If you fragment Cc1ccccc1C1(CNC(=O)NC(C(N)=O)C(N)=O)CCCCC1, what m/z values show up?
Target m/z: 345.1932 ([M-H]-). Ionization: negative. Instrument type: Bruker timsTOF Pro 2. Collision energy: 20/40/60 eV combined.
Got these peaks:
mz: 302.188, abundance: 100;
mz: 73.040, abundance: 48;
mz: 116.046, abundance: 14;
mz: 345.195, abundance: 5;
mz: 99.020, abundance: 4
CCS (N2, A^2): 194.7
